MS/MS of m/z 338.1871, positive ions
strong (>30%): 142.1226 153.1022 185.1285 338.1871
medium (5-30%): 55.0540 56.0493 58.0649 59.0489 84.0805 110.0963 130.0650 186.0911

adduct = [M+H]+
neutral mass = 337.1802
candidate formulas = C17H24FN3O3 (-1.0 ppm), C12H25ClFN7O (+1.5 ppm), C10H24FN9OS (-3.1 ppm), C19H28ClNO2 (-3.1 ppm), C12H27N5O4S (+4.3 ppm); 16 CHNOPSFCl formulas within 5 ppm
formula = C17H24FN3O3
fragments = 185.1285 C9H17N2O2+; 153.1022 C8H13N2O+; 142.1226 C8H16NO+
diagnostic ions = 84.0805 = tetrahydropyridinium (piperidine type)
groups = amide, methoxy, tertiary amine, benzene ring, piperidine, aryl fluoride
smiles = COCCN1CCC(NC(=O)C(=O)Nc2ccc(C)cc2F)CC1
instrument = Orbitrap ID-X
collision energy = stepped or merged NCE 20/30/45/60
